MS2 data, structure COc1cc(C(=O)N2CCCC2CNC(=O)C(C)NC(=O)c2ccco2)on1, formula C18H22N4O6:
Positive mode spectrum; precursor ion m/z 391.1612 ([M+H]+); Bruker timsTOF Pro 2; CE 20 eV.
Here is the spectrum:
# ≤ 5 %
391.1626 [C18H23N4O6+]	373.1513 [C18H21N4O5+]
# 5–30 %
138.0556 [C7H8NO2+]	166.0503 [C8H8NO3+]
# > 30 %
226.1193 [C10H16N3O3+]	209.0925 [C10H13N2O3+]
